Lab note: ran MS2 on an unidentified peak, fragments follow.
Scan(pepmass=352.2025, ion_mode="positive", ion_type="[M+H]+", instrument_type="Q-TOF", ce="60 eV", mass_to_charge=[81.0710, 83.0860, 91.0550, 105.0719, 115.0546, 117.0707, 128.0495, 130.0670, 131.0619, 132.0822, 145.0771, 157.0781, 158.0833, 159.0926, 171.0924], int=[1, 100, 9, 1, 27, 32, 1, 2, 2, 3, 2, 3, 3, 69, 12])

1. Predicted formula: C21H25N3O2
2. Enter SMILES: O=C(C1CCCCC1)N1CC(c2nc(-c3ccc4c(c3)CCC4)no2)C1
